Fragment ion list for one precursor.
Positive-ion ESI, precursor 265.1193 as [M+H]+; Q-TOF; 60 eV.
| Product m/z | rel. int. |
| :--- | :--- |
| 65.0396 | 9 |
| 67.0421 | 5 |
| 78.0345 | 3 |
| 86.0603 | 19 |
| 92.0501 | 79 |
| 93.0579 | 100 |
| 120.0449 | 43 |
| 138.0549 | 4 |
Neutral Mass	264.1110
Precursor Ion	C13H17N2O4+
Fragments	120.0449 C7H6NO+, 93.0579 C6H7N+, 92.0501 C6H6N+
Formula	C13H16N2O4
Rdbe	7
Groups	carboxylic acid, amide, pyridine, morpholine
Smiles	O=C(O)CC1COCCN1C(=O)Cc1cccnc1
